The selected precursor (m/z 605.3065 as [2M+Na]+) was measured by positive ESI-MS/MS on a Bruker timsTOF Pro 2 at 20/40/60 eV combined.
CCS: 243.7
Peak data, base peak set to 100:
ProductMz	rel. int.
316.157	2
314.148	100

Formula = C15H21N3O3
Fragments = 314.148 C15H21N3NaO3+
